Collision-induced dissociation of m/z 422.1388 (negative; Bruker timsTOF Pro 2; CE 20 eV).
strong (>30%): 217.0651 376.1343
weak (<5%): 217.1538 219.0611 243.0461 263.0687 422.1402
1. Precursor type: [M+HCOO]-
2. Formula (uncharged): C18H23N3O4S
3. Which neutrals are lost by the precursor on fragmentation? CH2O2 (formic acid from the adduct) to 376.1343
4. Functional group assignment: amide; sulfone; urea; benzene ring
5. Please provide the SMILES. C1CS(=O)(=O)C2(CN(C(=O)NC3Cc4ccccc4C3)C2)C1C(=O)NC
